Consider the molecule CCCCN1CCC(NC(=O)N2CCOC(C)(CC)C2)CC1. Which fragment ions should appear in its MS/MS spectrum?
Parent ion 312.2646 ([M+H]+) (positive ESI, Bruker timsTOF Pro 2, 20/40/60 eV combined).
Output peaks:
# above 30% of base peak
140.144; 183.150; 312.265
# 5-30%
84.081; 98.097
# below 5%
70.029; 156.102; 239.175
